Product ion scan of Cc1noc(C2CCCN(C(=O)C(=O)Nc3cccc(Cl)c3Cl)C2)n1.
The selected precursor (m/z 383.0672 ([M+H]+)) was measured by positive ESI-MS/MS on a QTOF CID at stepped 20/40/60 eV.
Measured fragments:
mz 67.0546 intensity 6 C5H7+; mz 69.0449 intensity 2 C3H5N2+; mz 82.0655 intensity 4 C5H8N+; mz 83.0242 intensity 20 C3H3N2O+; mz 92.0497 intensity 2 C6H6N+; mz 94.0653 intensity 4 C6H8N+; mz 95.0494 intensity 8 C6H7O+; mz 110.0600 intensity 8 C6H8NO+; mz 123.0921 intensity 3 C7H11N2+; mz 137.0713 intensity 4 C7H9N2O+; mz 151.0869 intensity 10 C8H11N2O+; mz 165.0661 intensity 5 C8H9N2O2+; mz 166.0978 intensity 5 C8H12N3O+; mz 194.0929 intensity 100 C9H12N3O2+; mz 383.0680 intensity 22 C16H17Cl2N4O3+.
